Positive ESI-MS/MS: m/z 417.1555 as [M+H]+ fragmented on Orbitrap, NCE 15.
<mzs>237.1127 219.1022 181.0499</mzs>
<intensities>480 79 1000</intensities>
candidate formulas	C22H24O8 (+2.7 ppm), C24H21FN4S (+2.7 ppm), C15H25Cl2F3N6 (+3.0 ppm), C19H29Cl2F3O2 (-3.5 ppm), C24H16N8 (-3.8 ppm); 89 CHNOPSFCl formulas within 5 ppm
formula	C22H24O8
class	Organoheterocyclic compounds / Azaphilones
groups	ester, ketone, phenol, alcohol, methoxy, benzene ring
smiles	CC=CC1=CC2=C(CO1)C(=O)C(C)(O)C(OC(=O)c1c(O)cc(OC)c(O)c1C)C2
